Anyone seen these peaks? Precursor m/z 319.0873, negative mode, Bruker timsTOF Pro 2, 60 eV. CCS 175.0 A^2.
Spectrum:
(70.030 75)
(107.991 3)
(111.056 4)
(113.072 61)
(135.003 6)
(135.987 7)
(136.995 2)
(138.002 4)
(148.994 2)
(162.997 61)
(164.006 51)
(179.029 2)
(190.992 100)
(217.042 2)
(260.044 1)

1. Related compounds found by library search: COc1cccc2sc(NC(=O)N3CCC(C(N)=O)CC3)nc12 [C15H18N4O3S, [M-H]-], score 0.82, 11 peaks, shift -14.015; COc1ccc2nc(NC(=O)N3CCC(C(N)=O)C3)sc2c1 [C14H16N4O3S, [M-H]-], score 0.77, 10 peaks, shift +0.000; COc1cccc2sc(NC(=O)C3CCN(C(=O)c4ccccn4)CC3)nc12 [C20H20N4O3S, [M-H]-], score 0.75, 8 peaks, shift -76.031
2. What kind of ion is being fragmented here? [M-H]-
3. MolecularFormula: C14H16N4O3S
4. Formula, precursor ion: C14H15N4O3S-
5. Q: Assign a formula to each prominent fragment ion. 190.992 C8H3N2O2S-, 164.006 C7H4N2OS-, 162.997 C7H3N2OS-, 113.072 C5H9N2O-, 70.030 C3H4NO-
6. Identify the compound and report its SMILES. c12cccc(OC)c1nc(NC(=O)N1CCC(C(N)=O)C1)s2
